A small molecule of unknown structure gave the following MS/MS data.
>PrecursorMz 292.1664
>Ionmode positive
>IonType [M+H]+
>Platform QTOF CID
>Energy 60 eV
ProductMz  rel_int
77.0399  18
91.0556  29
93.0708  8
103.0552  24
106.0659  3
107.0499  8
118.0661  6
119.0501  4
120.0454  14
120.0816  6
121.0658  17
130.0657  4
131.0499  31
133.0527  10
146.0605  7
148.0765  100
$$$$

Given [M+H]+, one obtains M = 292.1664 - 1.0073 = 291.1591 Da.
Exam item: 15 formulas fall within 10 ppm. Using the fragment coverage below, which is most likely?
C15H21N3O3 +2.9 ppm, 100%
C13H18FN7 -5.7 ppm, 39%
C8H18FN9O2 +8.2 ppm, 83%
Formula C15H21N3O3 matches the most product ion signal (+2.9 ppm, 7 rings plus double bonds).
MS2 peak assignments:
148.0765 C9H10NO+, loss of C6H12N2O2
131.0499 C9H7O+, loss of C6H15N3O2
121.0658 C8H9O+, loss of C7H13N3O2
120.0454 C7H6NO+, loss of C8H16N2O2
103.0552 C8H7+, loss of C7H15N3O3
91.0556 C7H7+, loss of C8H15N3O3; benzyl/tropylium
77.0399 C6H5+, loss of C9H17N3O3; phenyl
Pretty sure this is 2,2-dimethyl-3-[(2,3,4,5-tetrahydro-1,4-benzoxazepin-5-yl)formamido]propanamide, C15H21N3O3, SMILES CC(C)(CNC(=O)C1NCCOc2ccccc21)C(N)=O.
